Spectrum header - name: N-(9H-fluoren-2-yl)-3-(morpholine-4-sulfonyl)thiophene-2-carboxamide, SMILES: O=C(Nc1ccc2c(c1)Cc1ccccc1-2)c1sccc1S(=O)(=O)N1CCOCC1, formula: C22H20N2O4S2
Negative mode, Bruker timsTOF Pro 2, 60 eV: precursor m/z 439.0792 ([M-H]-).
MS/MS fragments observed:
# m/e, Int.
63.963, 0.025
82.996, 0.821
97.012, 0.130
98.992, 0.077
123.015, 0.076
124.023, 0.554
146.958, 0.804
162.953, 0.412
187.985, 1.000
CCS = 205.3
